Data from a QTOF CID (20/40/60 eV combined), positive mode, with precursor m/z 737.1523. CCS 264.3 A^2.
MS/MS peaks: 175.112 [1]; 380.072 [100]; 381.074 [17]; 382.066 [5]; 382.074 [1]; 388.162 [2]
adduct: [2M+Na]+
formula: C14H19N3O4S2
smiles: Cc1cc(S(=O)(=O)Nc2ccn(CCC(C)C)n2)sc1C(=O)O
name: 3-methyl-5-{[1-(3-methylbutyl)-1H-pyrazol-3-yl]sulfamoyl}thiophene-2-carboxylic acid
